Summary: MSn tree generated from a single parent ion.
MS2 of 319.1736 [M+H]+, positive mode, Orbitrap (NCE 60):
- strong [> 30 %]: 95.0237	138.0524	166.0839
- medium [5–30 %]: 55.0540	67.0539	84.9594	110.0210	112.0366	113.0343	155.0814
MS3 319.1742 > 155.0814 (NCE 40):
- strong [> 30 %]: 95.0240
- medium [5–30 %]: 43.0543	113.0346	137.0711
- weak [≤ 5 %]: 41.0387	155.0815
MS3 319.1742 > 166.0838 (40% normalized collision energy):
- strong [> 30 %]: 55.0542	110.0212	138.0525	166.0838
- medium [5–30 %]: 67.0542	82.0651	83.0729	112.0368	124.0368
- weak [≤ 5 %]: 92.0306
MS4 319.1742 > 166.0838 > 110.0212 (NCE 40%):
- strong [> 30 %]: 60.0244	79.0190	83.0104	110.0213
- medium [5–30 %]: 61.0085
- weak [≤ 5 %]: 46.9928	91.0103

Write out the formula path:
C14H22F3N4O+ -(C7H11N3O)-> C7H11F3N+ -(C4H8)-> C3H3F3N+
formula	C14H21F3N4O
smiles	CC(C)n1ccc(C(=O)NC2CCCN(CC(F)(F)F)C2)n1
